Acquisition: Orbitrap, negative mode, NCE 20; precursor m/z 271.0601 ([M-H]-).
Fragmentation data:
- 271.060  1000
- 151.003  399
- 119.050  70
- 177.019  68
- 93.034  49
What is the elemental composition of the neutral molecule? C15H12O5. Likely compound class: Flavonoids / Flavans. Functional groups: ketone, phenol, benzene ring. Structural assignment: O=C1CC(c2ccc(O)cc2)Oc2cc(O)cc(O)c21. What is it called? naringenin. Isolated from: Solanum lycopersicum, Prunus persica, Prunus avium, Helichrysum arenarium and 168 more.
